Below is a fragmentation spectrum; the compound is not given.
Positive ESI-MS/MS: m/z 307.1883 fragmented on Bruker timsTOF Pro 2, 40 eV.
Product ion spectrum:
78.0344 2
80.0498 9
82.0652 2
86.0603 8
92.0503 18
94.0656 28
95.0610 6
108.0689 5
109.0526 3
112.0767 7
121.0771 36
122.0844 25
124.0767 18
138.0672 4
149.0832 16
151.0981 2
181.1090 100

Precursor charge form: [M+H]+. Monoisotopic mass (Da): 306.1804. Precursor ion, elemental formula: C14H23N6O2+. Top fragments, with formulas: 181.1090 C8H13N4O+; 149.0832 C7H9N4+; 124.0767 C7H10NO+; 122.0844 C7H10N2+; 121.0771 C7H9N2+; 94.0656 C6H8N+; 92.0503 C6H6N+; 80.0498 C5H6N+. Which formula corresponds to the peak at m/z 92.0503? C6H6N+. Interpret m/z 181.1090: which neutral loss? C6H10N2O. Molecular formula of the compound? C14H22N6O2. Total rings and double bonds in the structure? 7. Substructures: methoxy, tertiary amine, pyrrolidine. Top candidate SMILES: COC1CN(Cc2nc(CC(C)C)no2)CC1c1c[nH]nn1.
